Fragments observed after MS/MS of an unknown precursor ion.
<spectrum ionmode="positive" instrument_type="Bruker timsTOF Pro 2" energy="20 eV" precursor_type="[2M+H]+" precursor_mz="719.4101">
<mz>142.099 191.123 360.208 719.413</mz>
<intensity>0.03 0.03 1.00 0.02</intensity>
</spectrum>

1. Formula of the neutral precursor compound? C20H26FN3O2
2. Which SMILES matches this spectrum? O=C1NCC2CN(C(=O)C3(Cc4cccc(F)c4)CCCCC3)CCN12
